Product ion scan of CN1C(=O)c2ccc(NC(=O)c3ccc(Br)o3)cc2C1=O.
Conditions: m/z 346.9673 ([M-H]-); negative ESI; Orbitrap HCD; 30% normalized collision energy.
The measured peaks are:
m/z:
65.003 78.919 175.051 201.031 267.042 346.969
rel. int.:
4 100 18 3 8 16
label:
[C4HO-] [Br-] [C9H7N2O2-] [C10H5N2O3-] [C14H7N2O4-] [C14H8BrN2O4-]
